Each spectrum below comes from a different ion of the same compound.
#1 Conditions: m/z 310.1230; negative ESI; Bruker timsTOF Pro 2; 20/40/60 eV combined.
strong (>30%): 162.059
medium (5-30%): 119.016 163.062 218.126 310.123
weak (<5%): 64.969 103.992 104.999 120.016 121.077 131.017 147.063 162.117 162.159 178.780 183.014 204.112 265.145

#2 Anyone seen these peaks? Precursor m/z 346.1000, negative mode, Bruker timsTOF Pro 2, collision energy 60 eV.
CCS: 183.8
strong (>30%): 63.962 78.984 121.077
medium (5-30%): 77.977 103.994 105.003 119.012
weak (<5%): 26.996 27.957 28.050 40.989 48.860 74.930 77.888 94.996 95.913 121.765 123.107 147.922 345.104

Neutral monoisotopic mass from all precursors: 311.1303 from 310.1230 as [M-H]-, 311.1306 from 346.1000 as [M+Cl]-.
1. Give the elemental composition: C14H21N3O3S
2. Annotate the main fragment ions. from the [M+Cl]- precursor, 121.077 C7H9N2-, 105.003 C3H5O2S-, 78.984 CH3O2S-, 63.962 O2S-
3. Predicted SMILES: C1(CC(=O)Nc2ccc(C)nc2C)CS(=O)(=O)CCN1C
